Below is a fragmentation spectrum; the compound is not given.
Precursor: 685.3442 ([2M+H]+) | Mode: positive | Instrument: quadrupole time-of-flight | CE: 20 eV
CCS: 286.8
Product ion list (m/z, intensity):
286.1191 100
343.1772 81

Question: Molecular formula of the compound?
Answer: C18H22N4O3
Question: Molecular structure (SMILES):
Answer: COc1ccc(NC(=O)c2cc(C(C)C)[nH]n2)c(C(=O)NC2CC2)c1
